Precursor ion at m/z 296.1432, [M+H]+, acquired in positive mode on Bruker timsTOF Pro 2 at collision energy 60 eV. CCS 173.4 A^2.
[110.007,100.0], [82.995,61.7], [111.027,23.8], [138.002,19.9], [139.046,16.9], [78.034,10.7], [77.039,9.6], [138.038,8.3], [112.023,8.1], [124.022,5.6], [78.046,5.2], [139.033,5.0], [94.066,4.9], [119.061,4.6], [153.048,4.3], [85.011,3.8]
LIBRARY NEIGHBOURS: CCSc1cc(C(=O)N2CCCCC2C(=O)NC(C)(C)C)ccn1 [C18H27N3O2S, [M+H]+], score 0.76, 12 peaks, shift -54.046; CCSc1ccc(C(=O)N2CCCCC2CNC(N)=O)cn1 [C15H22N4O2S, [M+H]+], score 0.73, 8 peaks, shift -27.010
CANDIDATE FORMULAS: C22H17N (-0.6 ppm), C14H21N3O2S (+1.6 ppm), C11H22FN3O3S (-2.3 ppm), C13H23ClFNO3 (+3.0 ppm); 24 CHNOPSFCl formulas within 10 ppm
FORMULA: C14H21N3O2S
SMILES: CCCNC(=O)CN(C)C(=O)c1ccnc(SCC)c1
